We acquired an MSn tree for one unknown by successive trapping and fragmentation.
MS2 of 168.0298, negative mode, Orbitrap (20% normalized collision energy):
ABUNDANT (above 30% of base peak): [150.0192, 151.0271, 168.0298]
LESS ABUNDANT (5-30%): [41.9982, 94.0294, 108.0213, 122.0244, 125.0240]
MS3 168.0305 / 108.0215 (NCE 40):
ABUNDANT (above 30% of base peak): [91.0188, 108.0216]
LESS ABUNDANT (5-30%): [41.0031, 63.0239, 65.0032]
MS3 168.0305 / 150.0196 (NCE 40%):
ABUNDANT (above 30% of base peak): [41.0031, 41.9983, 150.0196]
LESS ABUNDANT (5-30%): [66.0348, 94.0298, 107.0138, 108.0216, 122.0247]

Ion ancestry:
C7H6NO4-, minus CH2NO2 gives C6H4O2-
C7H6NO4-, minus H2O gives C7H4NO3-
adduct: [M-H]-
formula: C7H7NO4
name: Didox
smiles: O=C(NO)c1ccc(O)c(O)c1
